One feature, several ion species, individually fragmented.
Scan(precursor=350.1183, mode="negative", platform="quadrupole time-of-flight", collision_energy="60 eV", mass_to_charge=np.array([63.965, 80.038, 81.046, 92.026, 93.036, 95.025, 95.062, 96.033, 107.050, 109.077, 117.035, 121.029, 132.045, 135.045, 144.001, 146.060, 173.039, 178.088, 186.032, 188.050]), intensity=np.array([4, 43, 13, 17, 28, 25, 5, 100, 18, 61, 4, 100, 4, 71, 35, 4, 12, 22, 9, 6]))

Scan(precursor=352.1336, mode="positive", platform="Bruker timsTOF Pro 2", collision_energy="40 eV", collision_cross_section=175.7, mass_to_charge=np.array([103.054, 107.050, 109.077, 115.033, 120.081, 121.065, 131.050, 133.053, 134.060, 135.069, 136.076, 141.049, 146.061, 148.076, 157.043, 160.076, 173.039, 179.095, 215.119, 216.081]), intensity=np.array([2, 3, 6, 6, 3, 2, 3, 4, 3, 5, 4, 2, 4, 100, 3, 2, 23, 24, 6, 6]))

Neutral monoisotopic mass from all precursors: 351.1256 from 350.1183 as [M-H]-; 351.1263 from 352.1336 as [M+H]+.
Suggest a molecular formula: C16H21N3O4S. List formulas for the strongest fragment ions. from the [M-H]- precursor, 144.001 C4H4N2O2S-, 135.045 C8H7O2-, 121.029 C7H5O2-, 109.077 C6H9N2-, 80.038 C4H4N2-. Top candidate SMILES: c1cc(O)cc(C2CN(S(=O)(=O)c3cn(CC)c(C)n3)CCO2)c1.
